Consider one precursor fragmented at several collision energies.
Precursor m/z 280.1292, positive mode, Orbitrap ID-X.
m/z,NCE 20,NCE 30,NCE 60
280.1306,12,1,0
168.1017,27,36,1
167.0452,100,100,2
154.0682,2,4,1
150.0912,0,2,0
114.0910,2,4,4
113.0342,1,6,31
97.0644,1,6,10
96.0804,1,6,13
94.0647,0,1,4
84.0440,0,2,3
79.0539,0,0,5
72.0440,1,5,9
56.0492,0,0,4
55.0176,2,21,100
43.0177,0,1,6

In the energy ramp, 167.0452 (C7H7N2O3+) starts as the base peak and 55.0176 (C3H3O+) ends as it.
1. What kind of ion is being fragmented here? [M+H]+
2. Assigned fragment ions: 168.1017 C9H14NO2+; 167.0452 C7H7N2O3+; 113.0342 C4H5N2O2+; 97.0644 C6H9O+; 96.0804 C6H10N+; 55.0176 C3H3O+
3. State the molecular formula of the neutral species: C13H17N3O4
4. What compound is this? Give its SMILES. O=C(CCn1[nH]c(=O)ccc1=O)N1CCC2CC2(O)C1
